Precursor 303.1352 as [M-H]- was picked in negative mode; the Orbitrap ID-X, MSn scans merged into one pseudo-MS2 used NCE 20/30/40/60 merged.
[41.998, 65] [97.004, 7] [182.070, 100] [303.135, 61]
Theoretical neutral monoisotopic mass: 304.1423
Candidate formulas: C16H20N2O4 (+0.6 ppm), C17H16N6 (-3.8 ppm), C11H20F4N2O3 (+4.8 ppm); 16 CHNOPSFCl formulas within 5 ppm
Determine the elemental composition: C16H20N2O4
Q: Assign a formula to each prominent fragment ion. 182.070 C8H10N2O3-, 97.004 C3HN2O2-, 41.998 CNO-
Which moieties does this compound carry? imide, methoxy, urea, benzene ring
Translate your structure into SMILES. COc1cccc(CC2NC(=O)N(C3CCOC3C)C2=O)c1
